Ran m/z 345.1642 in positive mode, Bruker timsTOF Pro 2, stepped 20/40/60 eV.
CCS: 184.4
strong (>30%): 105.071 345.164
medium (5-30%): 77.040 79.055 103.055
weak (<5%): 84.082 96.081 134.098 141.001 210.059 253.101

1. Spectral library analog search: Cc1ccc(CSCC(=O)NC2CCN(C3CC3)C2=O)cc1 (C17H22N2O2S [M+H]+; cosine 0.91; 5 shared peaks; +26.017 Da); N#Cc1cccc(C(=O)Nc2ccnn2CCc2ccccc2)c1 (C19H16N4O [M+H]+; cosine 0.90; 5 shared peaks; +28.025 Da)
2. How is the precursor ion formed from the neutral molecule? [M+H]+
3. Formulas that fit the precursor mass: C14H19F3N6O (-0.9 ppm), C17H18F2N6 (+2.4 ppm), C19H24N2O2S (+3.1 ppm), C10H23F2N6O3P (+9.3 ppm); 62 CHNOPSFCl formulas within 10 ppm
4. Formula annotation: C19H24N2O2S
5. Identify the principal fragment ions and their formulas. 253.101 C12H17N2O2S+; 105.071 C8H9+; 103.055 C8H7+; 79.055 C6H7+; 77.040 C6H5+
6. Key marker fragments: 77.040 = phenyl
7. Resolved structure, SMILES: O=S(=O)(NCC1CCN(CCc2ccccc2)C1)c1ccccc1
8. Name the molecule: N-{[1-(2-phenylethyl)pyrrolidin-3-yl]methyl}benzenesulfonamide
